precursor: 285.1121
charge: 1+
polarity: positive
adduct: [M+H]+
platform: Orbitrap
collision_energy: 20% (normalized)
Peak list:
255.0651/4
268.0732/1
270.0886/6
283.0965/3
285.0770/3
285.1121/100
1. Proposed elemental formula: C17H16O4
2. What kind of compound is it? Phenylpropanoids and polyketides > Coumarins and derivatives > Furanocoumarins
3. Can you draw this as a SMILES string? C=CC(C)(C)c1c2occc2c(OC)c2ccc(=O)oc12
4. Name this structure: Furopinnarin
5. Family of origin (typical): Rutaceae
